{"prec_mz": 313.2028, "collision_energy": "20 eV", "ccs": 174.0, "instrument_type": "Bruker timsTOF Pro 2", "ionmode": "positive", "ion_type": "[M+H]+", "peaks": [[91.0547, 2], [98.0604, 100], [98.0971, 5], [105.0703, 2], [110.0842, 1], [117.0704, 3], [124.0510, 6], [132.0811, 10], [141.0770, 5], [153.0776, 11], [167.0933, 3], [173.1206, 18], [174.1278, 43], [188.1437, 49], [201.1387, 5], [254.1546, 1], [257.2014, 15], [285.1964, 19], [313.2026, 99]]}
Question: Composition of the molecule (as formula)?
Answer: C18H24N4O
Question: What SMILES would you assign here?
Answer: Cc1c(C(=O)N2CCC(C)(C)C(c3ccccc3)C2)nnn1C
